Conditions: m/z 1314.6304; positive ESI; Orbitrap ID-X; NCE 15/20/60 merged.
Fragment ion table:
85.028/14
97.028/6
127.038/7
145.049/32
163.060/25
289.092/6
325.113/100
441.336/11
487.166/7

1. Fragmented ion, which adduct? [M+NH4]+
2. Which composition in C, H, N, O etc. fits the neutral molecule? C60H96O30
3. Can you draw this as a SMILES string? CC1(C)CCC2(C(=O)OC3OC(COC4OC(CO)C(O)C(O)C4OC4OC(CO)C(O)C(O)C4O)C(O)C(OC4OC(CO)C(O)C(O)C4O)C3O)CCC3(C)C(=CCC4C5(C)CCC(O)C(C)(C(=O)OC6OC(CO)C(O)C(O)C6O)C5CCC43C)C2C1
